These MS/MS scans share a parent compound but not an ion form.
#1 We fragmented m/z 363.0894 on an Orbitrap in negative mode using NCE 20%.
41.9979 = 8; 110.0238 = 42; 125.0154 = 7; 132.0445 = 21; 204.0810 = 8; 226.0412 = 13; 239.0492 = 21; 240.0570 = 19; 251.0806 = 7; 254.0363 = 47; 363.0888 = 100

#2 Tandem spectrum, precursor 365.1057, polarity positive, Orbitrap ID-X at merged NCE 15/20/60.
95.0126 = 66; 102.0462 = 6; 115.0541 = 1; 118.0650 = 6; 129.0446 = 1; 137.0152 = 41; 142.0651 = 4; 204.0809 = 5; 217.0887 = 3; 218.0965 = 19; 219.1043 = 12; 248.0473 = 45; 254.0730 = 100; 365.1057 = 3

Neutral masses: 364.0967 from 363.0894 as [M-H]-; 364.0984 from 365.1057 as [M+H]+.
formula	C21H17ClN2O2
fragments	from the [M-H]- precursor, 251.0806 C15H11N2O2-, 240.0570 C15H11ClN-, 204.0810 C15H10N-, 110.0238 C5H4NO2-, 41.9979 CNO-
smiles	O=C(NCC(c1ccccc1Cl)c1c[nH]c2ccccc12)c1ccco1
